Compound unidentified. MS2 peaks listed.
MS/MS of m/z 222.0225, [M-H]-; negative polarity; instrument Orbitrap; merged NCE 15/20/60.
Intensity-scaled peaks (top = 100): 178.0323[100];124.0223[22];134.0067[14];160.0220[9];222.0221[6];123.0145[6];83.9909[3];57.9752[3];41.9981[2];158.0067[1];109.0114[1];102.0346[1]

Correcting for [M-H]-, the parent compound comes out at 222.0225 + 1.0073 = 223.0298 Da.
Entry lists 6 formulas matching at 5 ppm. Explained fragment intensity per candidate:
C8H11F2NS2 -1.4 ppm, 22%
C10H9NO3S -2.4 ppm, 100%
C7H7F2NO5 +2.5 ppm, 63%
For C10H9NO3S, m/z 57.9752 corresponds to CNS-; C7H7F2NO5 offers no such fragment.
Consensus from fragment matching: C10H9NO3S (-2.4 ppm error, RDBE 7).
My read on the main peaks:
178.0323 C9H8NOS-, loss of carbon dioxide (CO2)
160.0220 C9H6NS-, loss of CH2O3
134.0067 C7H4NS-, loss of C3H4O3
124.0223 C6H6NS-, loss of C4H2O3
123.0145 C6H5NS-, loss of C4H3O3
The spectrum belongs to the C10H9NO3S compound O=C(O)CC1Sc2ccccc2NC1=O.
